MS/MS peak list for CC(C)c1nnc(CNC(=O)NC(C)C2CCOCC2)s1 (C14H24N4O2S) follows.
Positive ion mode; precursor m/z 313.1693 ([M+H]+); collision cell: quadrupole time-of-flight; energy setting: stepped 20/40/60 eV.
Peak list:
- tall: 158.075 [C6H12N3S+] / 129.049 [C5H9N2S+]
- medium: 184.055 [C7H10N3OS+]
- short: 141.048 [C6H9N2S+] / 114.026 [C4H6N2S+] / 79.054 [C6H7+] / 113.042
